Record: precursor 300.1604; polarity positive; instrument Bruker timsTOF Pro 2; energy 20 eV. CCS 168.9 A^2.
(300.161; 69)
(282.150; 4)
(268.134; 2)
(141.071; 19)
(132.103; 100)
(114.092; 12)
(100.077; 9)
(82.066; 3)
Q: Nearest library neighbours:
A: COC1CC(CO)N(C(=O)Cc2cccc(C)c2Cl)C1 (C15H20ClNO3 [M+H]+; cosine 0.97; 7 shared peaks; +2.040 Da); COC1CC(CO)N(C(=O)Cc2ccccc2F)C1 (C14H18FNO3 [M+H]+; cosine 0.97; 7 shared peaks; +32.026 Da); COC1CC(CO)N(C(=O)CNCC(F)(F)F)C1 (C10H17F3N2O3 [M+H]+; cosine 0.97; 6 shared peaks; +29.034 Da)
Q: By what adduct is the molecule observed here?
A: [M+H]+
Q: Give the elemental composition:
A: C18H21NO3
Q: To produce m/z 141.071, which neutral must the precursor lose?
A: C7H13NO3
Q: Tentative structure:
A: COC1CC(CO)N(C(=O)Cc2cccc3ccccc23)C1
